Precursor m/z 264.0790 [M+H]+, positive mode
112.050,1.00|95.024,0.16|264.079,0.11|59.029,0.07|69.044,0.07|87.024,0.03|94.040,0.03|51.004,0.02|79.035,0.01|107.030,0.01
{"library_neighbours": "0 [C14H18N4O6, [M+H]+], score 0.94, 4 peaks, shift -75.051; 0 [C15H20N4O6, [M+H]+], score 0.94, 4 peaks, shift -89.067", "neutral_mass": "263.0718", "candidate_formulas": "C9H11F2N3O4 (-0.1 ppm), C7H13F4N3OS (+0.7 ppm), C13H14NO3P (+2.3 ppm), C12H13N3O2S (-4.3 ppm); 14 CHNOPSFCl formulas within 5 ppm", "formula": "C9H11F2N3O4", "class": "Pyrimidine nucleosides / Pyrimidine 2-deoxyribonucleosides", "smiles": "Nc1ccn(C2OC(CO)C(O)C2(F)F)c(=O)n1", "name": "gemcitabine", "main_family": "Trichocomaceae", "instrument": "Orbitrap ID-X", "collision_energy": "merged NCE 20/30/60"}
